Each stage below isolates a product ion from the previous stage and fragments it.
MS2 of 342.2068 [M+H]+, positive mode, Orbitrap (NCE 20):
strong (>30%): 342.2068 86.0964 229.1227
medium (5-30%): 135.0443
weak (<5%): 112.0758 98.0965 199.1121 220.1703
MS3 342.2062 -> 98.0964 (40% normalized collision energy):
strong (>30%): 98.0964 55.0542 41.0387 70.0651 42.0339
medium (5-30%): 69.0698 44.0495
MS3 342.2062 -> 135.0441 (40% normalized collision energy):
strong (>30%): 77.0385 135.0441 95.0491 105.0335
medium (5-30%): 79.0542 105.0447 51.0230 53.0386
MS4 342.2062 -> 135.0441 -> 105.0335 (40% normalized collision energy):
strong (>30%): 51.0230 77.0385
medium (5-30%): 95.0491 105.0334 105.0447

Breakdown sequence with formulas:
C21H28NO3+ -(C15H16O3)-> C6H12N+
C21H28NO3+ -(C13H21NO)-> C8H7O2+ -(CH2O)-> C7H5O+
Top-ranked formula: C21H27NO3. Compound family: Benzodioxoles. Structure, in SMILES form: O=C(C=CCCCCC=Cc1ccc2c(c1)OCO2)N1CCCCC1. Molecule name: Pipernonaline.
